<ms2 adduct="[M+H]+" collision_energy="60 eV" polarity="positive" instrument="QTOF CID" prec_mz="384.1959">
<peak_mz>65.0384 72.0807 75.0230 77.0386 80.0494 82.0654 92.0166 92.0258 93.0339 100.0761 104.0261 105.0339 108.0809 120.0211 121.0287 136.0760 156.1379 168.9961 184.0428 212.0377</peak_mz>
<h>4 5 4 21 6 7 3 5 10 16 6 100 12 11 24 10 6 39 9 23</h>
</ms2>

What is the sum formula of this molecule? C18H29N3O4S
In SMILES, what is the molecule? CC(C)CN1CCOC(CNC(=O)c2cccc(S(=O)(=O)N(C)C)c2)C1
